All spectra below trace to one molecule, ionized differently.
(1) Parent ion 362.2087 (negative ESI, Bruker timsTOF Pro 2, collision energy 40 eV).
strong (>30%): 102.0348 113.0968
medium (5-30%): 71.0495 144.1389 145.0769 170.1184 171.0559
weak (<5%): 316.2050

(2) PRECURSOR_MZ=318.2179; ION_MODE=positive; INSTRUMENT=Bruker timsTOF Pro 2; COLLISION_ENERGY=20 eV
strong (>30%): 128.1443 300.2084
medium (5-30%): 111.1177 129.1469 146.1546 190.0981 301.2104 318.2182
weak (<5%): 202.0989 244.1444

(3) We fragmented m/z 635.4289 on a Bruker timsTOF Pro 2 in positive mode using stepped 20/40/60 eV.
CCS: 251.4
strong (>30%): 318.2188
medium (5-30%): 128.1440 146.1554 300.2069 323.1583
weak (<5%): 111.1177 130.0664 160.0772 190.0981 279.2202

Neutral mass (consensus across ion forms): 317.2105 from 362.2087 as [M+HCOO]-, 317.2106 from 318.2179 as [M+H]+, 317.2108 from 635.4289 as [2M+H]+
{"formula": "C18H27N3O2", "fragments": "from the [M+H]+ precursor, 300.2084 C18H26N3O+; 190.0981 C10H12N3O+; 146.1546 C8H20NO+; 128.1443 C8H18N+; 111.1177 C8H15+", "smiles": "CC(NC(=O)NCC(C)(C)C(O)C(C)C)c1cccc(C#N)c1"}
